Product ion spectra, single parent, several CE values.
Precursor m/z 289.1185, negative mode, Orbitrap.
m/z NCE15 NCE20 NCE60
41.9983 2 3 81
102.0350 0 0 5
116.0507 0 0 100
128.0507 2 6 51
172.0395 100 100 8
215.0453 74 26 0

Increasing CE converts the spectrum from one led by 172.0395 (C10H6NO2-) to one led by 116.0507 (C8H6N-).
Adduct	[M-H]-
Fragments	215.0453 C11H7N2O3-, 172.0395 C10H6NO2-, 128.0507 C9H6N-, 116.0507 C8H6N-, 41.9983 CNO-
Formula	C15H18N2O4
Smiles	CC(C)(C)OC(=O)NC(Cc1ccccc1C#N)C(=O)O
